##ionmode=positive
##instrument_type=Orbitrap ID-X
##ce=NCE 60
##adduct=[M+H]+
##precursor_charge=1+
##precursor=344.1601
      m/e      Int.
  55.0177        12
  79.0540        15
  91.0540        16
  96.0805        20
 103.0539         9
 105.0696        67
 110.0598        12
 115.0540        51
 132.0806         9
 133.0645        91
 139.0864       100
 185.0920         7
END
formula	C18H21N3O4
smiles	O=C(CN1C(=O)NC2(CCCC2)C1=O)NC1c2ccccc2CC1O
